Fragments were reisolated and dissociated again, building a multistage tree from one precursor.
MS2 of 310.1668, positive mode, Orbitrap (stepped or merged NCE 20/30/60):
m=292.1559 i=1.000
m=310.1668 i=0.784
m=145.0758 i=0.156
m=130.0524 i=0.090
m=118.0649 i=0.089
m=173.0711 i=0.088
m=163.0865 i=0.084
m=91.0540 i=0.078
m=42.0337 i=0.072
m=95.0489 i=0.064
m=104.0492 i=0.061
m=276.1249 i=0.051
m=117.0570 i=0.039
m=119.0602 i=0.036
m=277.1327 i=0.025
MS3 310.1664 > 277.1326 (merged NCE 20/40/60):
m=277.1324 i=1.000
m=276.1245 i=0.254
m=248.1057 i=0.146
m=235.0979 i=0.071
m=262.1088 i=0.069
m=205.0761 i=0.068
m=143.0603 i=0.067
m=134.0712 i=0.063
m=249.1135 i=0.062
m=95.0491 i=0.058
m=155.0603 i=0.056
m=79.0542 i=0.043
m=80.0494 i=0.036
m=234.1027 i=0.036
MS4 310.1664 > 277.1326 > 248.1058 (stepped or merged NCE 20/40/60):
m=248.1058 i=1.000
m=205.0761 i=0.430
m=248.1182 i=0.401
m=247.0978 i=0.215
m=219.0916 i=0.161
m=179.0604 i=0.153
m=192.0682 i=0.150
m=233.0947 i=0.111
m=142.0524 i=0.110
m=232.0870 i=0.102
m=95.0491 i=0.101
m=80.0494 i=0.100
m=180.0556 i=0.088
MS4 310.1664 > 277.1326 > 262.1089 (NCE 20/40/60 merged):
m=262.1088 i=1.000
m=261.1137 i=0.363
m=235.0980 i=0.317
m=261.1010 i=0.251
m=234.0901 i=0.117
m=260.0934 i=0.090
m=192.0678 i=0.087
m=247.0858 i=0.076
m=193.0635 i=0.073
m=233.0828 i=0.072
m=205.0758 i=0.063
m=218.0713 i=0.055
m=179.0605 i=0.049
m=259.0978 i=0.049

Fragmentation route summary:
C17H20N5O+ -(CH5O)-> C16H15N5+ -(CH3N)-> C15H12N4+
C17H20N5O+ -(CH5O)-> C16H15N5+ -(CH3)-> C15H12N5+
adduct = [M+H]+
formula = C17H19N5O
smiles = Cc1c(NC(=O)c2cc(C#N)cc(N(C)C)c2)n[nH]c1C1CC1
